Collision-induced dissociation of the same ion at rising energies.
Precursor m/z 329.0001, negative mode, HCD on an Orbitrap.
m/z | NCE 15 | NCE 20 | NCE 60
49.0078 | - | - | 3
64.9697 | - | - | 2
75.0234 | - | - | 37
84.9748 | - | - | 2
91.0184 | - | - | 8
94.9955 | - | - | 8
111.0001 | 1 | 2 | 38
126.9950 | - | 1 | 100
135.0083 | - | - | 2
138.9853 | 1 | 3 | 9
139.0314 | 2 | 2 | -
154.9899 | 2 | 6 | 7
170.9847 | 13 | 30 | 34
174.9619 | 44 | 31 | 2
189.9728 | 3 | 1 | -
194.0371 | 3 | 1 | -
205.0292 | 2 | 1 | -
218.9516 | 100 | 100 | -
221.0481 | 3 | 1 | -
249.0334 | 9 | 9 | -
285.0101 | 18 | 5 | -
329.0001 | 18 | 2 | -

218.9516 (C7H4ClO4S-) dominates at low energy and 126.9950 (C6H4ClO-) at high energy.
What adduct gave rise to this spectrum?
[M-H]-
Formula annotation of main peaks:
285.0101 C11H10ClN2O3S-; 218.9516 C7H4ClO4S-; 174.9619 C6H4ClO2S-; 126.9950 C6H4ClO-; 111.0001 C6H4Cl-; 75.0234 C6H3-
Deduce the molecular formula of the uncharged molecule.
C12H11ClN2O5S
Can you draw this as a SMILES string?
CCc1oncc1NS(=O)(=O)c1ccc(C(=O)O)c(Cl)c1
